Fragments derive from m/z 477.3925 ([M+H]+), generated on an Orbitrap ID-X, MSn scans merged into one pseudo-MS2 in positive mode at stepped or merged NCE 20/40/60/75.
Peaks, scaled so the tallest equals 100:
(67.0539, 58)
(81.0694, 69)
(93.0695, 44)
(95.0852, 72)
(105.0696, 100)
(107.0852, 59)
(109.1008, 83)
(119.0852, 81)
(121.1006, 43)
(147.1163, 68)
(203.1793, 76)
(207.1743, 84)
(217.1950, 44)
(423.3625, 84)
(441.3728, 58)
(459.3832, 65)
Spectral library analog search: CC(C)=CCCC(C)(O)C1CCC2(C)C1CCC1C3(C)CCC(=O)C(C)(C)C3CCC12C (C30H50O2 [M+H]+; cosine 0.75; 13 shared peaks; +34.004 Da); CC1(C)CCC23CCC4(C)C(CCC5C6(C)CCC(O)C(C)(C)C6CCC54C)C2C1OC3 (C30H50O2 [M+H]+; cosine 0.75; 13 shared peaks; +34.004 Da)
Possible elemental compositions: C23H49FN6O3 (+0.4 ppm), C30H52O4 (-2.8 ppm), C26H48N6O2 (+2.8 ppm), C26H56N2OS2 (+3.8 ppm), C21H49ClN10 (+4.6 ppm); 13 CHNOPSFCl formulas within 5 ppm
Elemental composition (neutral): C30H52O4
Exercise: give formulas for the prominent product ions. 423.3625 C30H47O+; 207.1743 C14H23O+; 105.0696 C8H9+
Assign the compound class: Triterpenoids
Classify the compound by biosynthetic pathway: Terpenoids / Triterpenoids
Structure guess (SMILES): CC(C)=CCCC(C)(O)C1CCC2(C)C1C(O)CC1C3(C)CCC(O)C(C)(C)C3C(O)CC12C
Substance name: Protopanaxatriol
Producing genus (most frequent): Panax
